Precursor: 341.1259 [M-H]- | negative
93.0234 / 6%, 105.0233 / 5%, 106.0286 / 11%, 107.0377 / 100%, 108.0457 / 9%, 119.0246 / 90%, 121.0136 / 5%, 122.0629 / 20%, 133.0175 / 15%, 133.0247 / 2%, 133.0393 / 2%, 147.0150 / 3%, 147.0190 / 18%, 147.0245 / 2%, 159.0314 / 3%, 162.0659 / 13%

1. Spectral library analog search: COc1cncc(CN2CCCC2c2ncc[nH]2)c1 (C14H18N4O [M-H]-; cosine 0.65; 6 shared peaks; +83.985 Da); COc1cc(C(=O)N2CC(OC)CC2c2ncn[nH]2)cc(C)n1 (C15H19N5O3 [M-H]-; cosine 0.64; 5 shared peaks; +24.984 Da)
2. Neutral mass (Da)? 342.1328
3. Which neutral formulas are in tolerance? C17H18N4O4 (+1.1 ppm), C9H19F5N4O4 (+1.5 ppm), C11H19N8O3P (+4.1 ppm), C11H27N4O2PS2 (+5.5 ppm), C14H24F2O5S (+5.6 ppm); 66 CHNOPSFCl formulas within 10 ppm
4. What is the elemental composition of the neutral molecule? C17H18N4O4
5. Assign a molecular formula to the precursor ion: C17H17N4O4-
6. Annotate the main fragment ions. 162.0659 C8H8N3O-; 119.0246 C6H3N2O-; 106.0286 C6H4NO-
7. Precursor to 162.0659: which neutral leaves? C9H9NO3
8. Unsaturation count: 11
9. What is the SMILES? COc1cc(CNc2nc(-c3ccc(OC)c(OC)c3)no2)ccn1
10. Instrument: Bruker timsTOF Pro 2
11. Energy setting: 60 eV
12. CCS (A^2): 191.2
